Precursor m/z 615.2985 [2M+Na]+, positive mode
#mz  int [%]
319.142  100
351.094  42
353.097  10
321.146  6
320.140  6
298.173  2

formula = C15H21FN2O3
precursor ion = C30H42F2N4NaO6+
instrument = Bruker timsTOF Pro 2
collision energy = 20 eV
ccs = 235.5
